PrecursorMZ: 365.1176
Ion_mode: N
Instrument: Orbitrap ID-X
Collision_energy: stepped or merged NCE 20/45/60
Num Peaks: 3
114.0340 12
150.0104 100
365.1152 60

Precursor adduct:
[M-H]-
Mass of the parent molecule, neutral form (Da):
366.1247
What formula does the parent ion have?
C20H18ClN4O-
Chemical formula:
C20H19ClN4O
Which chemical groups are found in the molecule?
amide, benzene ring, indole, imidazole, aryl chloride
Any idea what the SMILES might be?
CCCn1cnc2cc(CNC(=O)c3cc4cc(Cl)ccc4[nH]3)ccc21
Compound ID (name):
5-CHLORO-N-[(1-PROPYL-1H-1,3-BENZODIAZOL-5-YL)METHYL]-1H-INDOLE-2-CARBOXAMIDE
